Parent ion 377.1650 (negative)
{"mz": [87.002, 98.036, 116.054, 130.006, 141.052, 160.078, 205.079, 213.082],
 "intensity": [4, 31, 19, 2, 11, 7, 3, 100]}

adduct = [M+HCOO]-
candidate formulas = C17H24N4OS (-0.9 ppm), C15H29N2O2PS (-5.8 ppm), C16H29ClN2OS (-6.4 ppm), C14H25ClF4N2 (+7.7 ppm), C12H22ClFN8 (+8.4 ppm); 37 CHNOPSFCl formulas within 10 ppm
formula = C17H24N4OS
precursor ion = C18H25N4O3S-
fragments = 213.082 C8H13N4OS-, 160.078 C10H10NO-, 87.002 C2H3N2S-
groups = urea; benzene ring
smiles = Cc1ccccc1CCNC(=O)NCc1nnc(C(C)(C)C)s1
instrument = Bruker timsTOF Pro 2
collision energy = 40 eV
ccs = 200.0
